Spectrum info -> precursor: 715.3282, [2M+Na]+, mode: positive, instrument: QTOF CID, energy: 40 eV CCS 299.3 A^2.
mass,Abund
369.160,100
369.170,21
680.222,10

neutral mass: 346.1693
formula: C19H23FN2O3
precursor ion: C38H46F2N4NaO6+
groups: ester; amide; benzene ring; aryl fluoride
smiles: Cc1[nH]c(C(=O)N(C)Cc2ccccc2F)c(C)c1C(=O)OC(C)C
name: propan-2-yl 5-{[(2-fluorophenyl)methyl](methyl)carbamoyl}-2,4-dimethyl-1H-pyrrole-3-carboxylate
